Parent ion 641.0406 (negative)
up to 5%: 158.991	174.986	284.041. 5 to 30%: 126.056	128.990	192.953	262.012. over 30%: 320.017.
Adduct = [2M-H]-
Formula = C12H13ClFNO4S
Fragments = 320.017 C12H12ClFNO4S-; 126.056 C6H8NO2-
Smiles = O=C(O)CN(C1CCC1)S(=O)(=O)c1ccc(F)cc1Cl
Instrument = Bruker timsTOF Pro 2
Collision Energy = stepped 20/40/60 eV
Ccs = 229.0
